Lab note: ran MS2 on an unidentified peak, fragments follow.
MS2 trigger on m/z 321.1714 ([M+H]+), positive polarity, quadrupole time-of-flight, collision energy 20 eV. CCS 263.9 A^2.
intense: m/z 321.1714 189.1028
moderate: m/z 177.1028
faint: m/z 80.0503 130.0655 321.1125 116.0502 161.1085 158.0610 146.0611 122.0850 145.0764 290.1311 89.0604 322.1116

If [M+H]+ is correct, the neutral compound is 321.1714 - 1.0073 = 320.1641 Da.
Candidates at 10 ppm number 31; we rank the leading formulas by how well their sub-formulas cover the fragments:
C16H21FN4O2 -2.3 ppm, 99%
C17H25N2O2P -3.9 ppm, 99%
C19H20N4O +1.3 ppm, 98%
Parsimony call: C19H20N4O (+1.3 ppm, RDBE 12) beats C16H21FN4O2, which covers the fragments equally but needs more heteroatom kinds.
Here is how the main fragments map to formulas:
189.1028 C11H13N2O+, loss of C8H8N2
177.1028 C10H13N2O+, loss of C9H8N2
130.0655 C9H8N+, loss of C10H13N3O
116.0502 C8H6N+, loss of C11H15N3O
80.0503 C5H6N+, loss of C14H15N3O
Structural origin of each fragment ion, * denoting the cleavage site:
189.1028 *CC1CC(=O)N(C)C1c1ccncc1
177.1028 *C1CC(=O)N(C)C1c1ccncc1
116.0502 *Cc1cccc(C#N)c1
80.0503 *c1ccncc1
Top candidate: 3-[({[(2R,3S)-1-methyl-5-oxo-2-(pyridin-4-yl)pyrrolidin-3-yl]methyl}amino)methyl]benzonitrile, C19H20N4O, SMILES CN1C(=O)CC(CNCc2cccc(C#N)c2)C1c1ccncc1
